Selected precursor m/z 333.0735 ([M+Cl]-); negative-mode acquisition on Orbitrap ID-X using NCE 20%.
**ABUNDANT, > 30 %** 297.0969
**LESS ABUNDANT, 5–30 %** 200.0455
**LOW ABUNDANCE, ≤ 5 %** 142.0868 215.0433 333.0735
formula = C13H13F3N4O
neutral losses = ClH (hydrogen chloride) to 297.0969
smiles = Cc1cc(C(=O)NC(C)c2ccc(C(F)(F)F)nc2)n[nH]1
